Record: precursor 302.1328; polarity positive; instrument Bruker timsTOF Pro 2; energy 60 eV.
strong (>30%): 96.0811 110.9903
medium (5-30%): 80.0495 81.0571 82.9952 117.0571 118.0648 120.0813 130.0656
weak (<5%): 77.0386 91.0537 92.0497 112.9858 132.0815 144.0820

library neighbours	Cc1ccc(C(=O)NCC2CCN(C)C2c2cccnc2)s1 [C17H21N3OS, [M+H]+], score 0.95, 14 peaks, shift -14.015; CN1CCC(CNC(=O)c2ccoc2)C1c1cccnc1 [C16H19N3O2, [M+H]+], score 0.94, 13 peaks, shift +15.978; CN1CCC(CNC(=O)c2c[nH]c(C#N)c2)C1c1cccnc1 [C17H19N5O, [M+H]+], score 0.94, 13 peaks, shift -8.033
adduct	[M+H]+
candidate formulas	C11H22F2NO4P (+0.2 ppm), C12H22ClF2NO3 (-0.3 ppm), C16H19N3OS (+2.1 ppm), C13H17F2N3O3 (+5.7 ppm); 34 CHNOPSFCl formulas within 10 ppm
formula	C16H19N3OS
groups	amide, tertiary amine, pyridine, pyrrolidine, thiophene
smiles	CN1CCC(CNC(=O)c2cccs2)C1c1cccnc1
